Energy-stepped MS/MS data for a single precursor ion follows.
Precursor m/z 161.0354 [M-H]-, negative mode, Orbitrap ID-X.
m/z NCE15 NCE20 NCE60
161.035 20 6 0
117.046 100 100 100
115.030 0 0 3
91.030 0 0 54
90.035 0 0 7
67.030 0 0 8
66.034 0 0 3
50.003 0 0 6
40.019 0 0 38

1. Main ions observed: 117.046 C7H5N2-
2. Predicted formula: C8H6N2O2
3. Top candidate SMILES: n12ccnc1ccc(C(=O)O)c2
